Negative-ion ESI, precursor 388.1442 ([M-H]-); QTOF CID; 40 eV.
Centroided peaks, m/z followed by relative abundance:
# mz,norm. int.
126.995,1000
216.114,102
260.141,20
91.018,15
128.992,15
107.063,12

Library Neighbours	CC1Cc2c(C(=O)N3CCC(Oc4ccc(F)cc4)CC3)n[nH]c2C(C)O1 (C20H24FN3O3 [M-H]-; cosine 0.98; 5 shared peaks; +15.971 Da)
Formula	C20H24ClN3O3
Smiles	CC1Cc2c(C(=O)N3CCC(Oc4ccccc4Cl)CC3)n[nH]c2C(C)O1
Name	rac-4-(2-chlorophenoxy)-1-[(5R,7S)-5,7-dimethyl-1H,4H,5H,7H-pyrano[3,4-c]pyrazole-3-carbonyl]piperidine
